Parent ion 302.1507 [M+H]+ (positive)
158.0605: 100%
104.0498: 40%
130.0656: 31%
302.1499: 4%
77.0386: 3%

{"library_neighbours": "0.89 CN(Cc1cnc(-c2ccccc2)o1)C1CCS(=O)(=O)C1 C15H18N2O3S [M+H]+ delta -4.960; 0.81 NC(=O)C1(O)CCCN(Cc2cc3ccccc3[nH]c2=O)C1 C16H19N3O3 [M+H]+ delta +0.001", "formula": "C16H19N3O3", "fragments": "158.0605 C10H8NO+; 130.0656 C9H8N+; 77.0386 C6H5+", "smiles": "NC(=O)C1(O)CCN(Cc2cnc(-c3ccccc3)o2)CC1", "name": "4-hydroxy-1-[(2-phenyl-1,3-oxazol-5-yl)methyl]piperidine-4-carboxamide", "instrument": "Bruker timsTOF Pro 2", "collision_energy": "stepped 20/40/60 eV", "ccs": "173.9"}
